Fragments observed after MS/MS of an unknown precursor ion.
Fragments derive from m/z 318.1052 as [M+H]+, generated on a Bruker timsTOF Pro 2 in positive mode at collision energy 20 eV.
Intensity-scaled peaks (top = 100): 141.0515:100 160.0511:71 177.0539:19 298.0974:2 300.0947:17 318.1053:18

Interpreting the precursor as [M+H]+ gives M = 318.1052 - 1.0073, i.e. 317.0979 Da.
Taking C16H13F2N3O2 from the 55 candidates at 10 ppm (+1.1 ppm error, RDBE 11).
Peak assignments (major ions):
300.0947 C16H12F2N3O+, loss of water (H2O)
177.0539 C8H7N3O2+, loss of C8H7F2
141.0515 C8H7F2+, loss of C8H7N3O2
Explained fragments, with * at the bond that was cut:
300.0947 *C(=O)c1n[nH]c2ccc(NCc3ccc(C(F)F)cc3)cc12
177.0539 *Nc1ccc2[nH]nc(C(=O)O)c2c1
141.0515 *Cc1ccc(C(F)F)cc1
So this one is 5-({[4-(difluoromethyl)phenyl]methyl}amino)-1H-indazole-3-carboxylic acid, C16H13F2N3O2, with SMILES O=C(O)c1n[nH]c2ccc(NCc3ccc(C(F)F)cc3)cc12.
